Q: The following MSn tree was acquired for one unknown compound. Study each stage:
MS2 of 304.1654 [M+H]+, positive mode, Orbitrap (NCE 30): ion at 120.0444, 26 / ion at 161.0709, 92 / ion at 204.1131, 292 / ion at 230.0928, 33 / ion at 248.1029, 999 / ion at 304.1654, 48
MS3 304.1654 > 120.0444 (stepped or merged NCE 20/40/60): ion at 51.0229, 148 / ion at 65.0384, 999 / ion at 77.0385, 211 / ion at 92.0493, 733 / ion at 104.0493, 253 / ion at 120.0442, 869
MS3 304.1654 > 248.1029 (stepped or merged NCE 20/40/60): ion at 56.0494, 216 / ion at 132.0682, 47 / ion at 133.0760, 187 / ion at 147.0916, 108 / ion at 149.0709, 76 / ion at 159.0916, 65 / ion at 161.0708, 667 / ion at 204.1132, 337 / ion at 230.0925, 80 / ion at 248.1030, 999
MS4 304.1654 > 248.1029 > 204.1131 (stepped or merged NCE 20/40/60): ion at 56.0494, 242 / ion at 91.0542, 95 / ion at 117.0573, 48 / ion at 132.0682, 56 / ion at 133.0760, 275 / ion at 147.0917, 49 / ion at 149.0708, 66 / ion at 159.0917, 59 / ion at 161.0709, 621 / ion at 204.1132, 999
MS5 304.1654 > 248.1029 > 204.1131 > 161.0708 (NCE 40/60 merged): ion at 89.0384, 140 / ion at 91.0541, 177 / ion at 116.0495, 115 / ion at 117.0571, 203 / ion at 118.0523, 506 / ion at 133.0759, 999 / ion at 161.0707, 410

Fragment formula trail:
C16H22N3O3+ -(C9H16N2O2)-> C7H6NO+
C16H22N3O3+ -(C4H8)-> C12H14N3O3+ -(CO2)-> C11H14N3O+ -(C2H5N)-> C9H9N2O+
- What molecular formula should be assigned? C16H21N3O3
- What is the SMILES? CC(C)(C)OC(=O)N1CCC2(CC1)C(=O)Nc1ncccc12
